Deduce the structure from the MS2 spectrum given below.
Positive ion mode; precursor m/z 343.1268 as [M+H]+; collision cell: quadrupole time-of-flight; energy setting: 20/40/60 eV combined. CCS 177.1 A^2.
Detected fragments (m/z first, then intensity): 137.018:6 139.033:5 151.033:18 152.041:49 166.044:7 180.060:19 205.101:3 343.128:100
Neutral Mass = 342.1184
Fragments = 180.060 C8H10N3S+; 166.044 C7H8N3S+; 152.041 C7H8N2S+; 151.033 C7H7N2S+; 137.018 C6H5N2S+
Formula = C14H22N4O2S2
Smiles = Cc1nc2sccn2c1CN(C)S(=O)(=O)N1CCCC(C)C1
